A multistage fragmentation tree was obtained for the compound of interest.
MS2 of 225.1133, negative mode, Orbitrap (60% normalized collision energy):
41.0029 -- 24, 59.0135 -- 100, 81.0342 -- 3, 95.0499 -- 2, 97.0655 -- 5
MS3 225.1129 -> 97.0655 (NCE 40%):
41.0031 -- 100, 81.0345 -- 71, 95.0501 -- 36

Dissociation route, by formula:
C12H17O4- -(C6H8O3)-> C6H9O-
{"adduct": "[M-H]-", "formula": "C12H18O4", "np_class": "Fatty acids > Octadecanoids", "name": "12-hydroxyjasmonic acid", "smiles": "C1(CC=CCCO)C(=O)CCC1CC(=O)O"}
